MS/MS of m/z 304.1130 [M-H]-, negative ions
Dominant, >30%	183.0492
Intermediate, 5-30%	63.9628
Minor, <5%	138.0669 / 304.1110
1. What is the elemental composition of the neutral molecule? C15H19N3O2S
2. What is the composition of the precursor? C15H18N3O2S-
3. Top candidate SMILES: c1(C)cc(C)cc(CS(=O)(=O)Cc2nc(C3CC3)n[nH]2)c1
4. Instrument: Bruker timsTOF Pro 2
5. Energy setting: 20 eV
6. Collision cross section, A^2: 175.4
